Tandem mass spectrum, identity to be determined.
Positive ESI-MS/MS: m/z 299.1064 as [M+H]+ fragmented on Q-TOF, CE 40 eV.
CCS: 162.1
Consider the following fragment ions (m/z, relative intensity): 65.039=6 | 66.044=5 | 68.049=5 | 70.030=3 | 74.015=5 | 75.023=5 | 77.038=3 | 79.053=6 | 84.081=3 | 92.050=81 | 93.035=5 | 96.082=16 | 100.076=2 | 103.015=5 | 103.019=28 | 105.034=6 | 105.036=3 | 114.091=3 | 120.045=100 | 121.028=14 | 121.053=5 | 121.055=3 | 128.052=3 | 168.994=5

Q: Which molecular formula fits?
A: C13H18N2O4S
Q: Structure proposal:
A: CC1CN(S(=O)(=O)c2cccc(C(N)=O)c2)CC1CO
Q: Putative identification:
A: 3-{[(3S,4S)-3-(hydroxymethyl)-4-methylpyrrolidin-1-yl]sulfonyl}benzamide
